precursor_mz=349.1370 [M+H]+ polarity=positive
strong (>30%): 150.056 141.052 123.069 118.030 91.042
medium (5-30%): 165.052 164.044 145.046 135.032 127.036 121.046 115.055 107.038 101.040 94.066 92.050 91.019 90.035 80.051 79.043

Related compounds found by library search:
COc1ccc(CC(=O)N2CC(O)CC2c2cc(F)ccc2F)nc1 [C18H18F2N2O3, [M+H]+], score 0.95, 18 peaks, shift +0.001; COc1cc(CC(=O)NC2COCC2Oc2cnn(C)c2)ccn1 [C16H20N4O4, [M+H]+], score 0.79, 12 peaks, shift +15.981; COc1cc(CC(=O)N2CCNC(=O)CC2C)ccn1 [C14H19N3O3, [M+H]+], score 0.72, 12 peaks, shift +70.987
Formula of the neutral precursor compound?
C18H18F2N2O3
What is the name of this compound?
1-[2-(3,4-difluorophenyl)-4-hydroxypyrrolidin-1-yl]-2-(5-methoxypyridin-2-yl)ethan-1-one
What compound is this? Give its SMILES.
COc1ccc(CC(=O)N2CC(O)CC2c2ccc(F)c(F)c2)nc1
Instrument:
Bruker timsTOF Pro 2
Collision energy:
60 eV
CCS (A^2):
175.7
